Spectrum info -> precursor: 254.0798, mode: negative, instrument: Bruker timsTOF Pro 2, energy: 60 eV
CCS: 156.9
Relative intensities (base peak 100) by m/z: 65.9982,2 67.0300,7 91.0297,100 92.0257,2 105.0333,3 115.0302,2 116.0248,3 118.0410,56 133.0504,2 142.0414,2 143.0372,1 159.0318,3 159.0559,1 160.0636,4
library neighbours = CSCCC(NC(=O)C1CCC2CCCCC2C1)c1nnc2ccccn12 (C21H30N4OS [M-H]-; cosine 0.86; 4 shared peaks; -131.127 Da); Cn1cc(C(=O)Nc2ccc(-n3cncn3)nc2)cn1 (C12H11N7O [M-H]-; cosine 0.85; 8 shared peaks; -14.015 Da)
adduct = [M-H]-
candidate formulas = C11H9N7O (+0.9 ppm), C10H22ClNS2 (-4.5 ppm), C10H13N3O5 (+6.1 ppm); 22 CHNOPSFCl formulas within 10 ppm
formula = C11H9N7O
precursor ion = C11H8N7O-
name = N-[5-(1H-1,2,4-triazol-1-yl)pyridin-2-yl]-1H-pyrazole-3-carboxamide
smiles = C(=O)(Nc1ccc(-n2cncn2)cn1)c1cc[nH]n1
